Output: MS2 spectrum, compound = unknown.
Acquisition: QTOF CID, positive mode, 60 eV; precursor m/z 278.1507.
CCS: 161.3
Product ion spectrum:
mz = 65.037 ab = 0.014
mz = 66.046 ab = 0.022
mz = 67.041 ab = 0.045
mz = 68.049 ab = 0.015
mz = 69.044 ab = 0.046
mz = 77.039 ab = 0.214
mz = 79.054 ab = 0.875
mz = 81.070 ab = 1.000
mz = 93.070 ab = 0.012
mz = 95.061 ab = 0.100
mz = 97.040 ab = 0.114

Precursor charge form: [M+H]+
What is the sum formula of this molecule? C14H19N3O3
Any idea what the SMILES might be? C1(C(=O)N2CC(OCc3nc(C)no3)C2)CC=CCC1
